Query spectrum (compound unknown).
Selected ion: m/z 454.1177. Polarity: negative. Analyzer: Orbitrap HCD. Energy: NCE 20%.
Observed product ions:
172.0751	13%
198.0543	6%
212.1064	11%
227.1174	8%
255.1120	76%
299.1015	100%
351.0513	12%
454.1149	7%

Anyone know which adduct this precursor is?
[M-H]-
Neutral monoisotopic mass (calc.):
455.1248
Precursor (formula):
C23H21ClN3O5-
Suggest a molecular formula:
C23H22ClN3O5
Unsaturation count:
14
Which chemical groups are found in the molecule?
carboxylic acid; amide; benzene ring; pyridine; aryl chloride
SMILES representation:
CCC(NC(=O)C(Cc1cc(=O)[nH]c2ccccc12)NC(=O)c1ccc(Cl)cc1)C(=O)O
